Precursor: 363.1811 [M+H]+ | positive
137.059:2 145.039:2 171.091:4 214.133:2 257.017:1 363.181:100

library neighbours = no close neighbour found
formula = C21H22N4O2
fragments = 171.091 C11H11N2+
groups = amide; benzene ring; pyridine; piperazine
smiles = O=C(c1onc2c1CCCC2)N1CCN(c2ccc3ccccc3n2)CC1
instrument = Orbitrap ID-X
collision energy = 20% (normalized)
